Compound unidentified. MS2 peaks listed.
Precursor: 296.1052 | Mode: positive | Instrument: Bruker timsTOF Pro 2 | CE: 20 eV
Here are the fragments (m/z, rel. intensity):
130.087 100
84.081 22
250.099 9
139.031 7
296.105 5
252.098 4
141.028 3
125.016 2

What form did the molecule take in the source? [M+H]+
Proposed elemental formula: C15H18ClNO3
Predicted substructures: carboxylic acid, amide, benzene ring, piperidine, aryl chloride
Name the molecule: (2R)-1-[3-(4-chlorophenyl)propanoyl]piperidine-2-carboxylic acid
What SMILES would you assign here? C1(C(=O)O)CCCCN1C(=O)CCc1ccc(Cl)cc1
